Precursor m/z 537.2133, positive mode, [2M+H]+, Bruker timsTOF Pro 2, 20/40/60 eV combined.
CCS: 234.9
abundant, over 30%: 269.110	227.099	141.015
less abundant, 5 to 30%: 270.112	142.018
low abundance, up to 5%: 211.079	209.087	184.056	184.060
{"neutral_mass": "268.1023", "formula": "C13H14F2N2O2", "precursor_ion": "C26H29F4N4O4+", "smiles": "CC(=O)N1CCN(C(=O)c2ccc(F)cc2F)CC1"}
